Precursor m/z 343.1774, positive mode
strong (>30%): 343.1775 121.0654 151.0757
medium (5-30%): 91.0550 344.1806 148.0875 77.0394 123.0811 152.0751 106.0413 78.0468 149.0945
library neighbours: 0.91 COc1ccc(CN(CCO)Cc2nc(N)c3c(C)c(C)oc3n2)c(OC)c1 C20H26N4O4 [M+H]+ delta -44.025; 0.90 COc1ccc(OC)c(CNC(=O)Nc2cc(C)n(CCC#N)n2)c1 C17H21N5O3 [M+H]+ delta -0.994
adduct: [M+H]+
candidate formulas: C10H24ClFN8O2 (+1.9 ppm), C18H22N4O3 (+2.7 ppm), C10H26N6O5S (+4.6 ppm), C13H31ClN4S2 (+6.6 ppm); 47 CHNOPSFCl formulas within 10 ppm
formula: C18H22N4O3
precursor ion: C18H23N4O3+
diagnostic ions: 91.0550 = benzyl/tropylium; 77.0394 = phenyl
groups: amide; methoxy; benzene ring; pyrrolidine; pyrimidine
smiles: COc1ccc(OC)c(CNC(=O)c2ccnc(N3CCCC3)n2)c1
instrument: Bruker timsTOF Pro 2
collision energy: 20/40/60 eV combined
ccs: 190.0
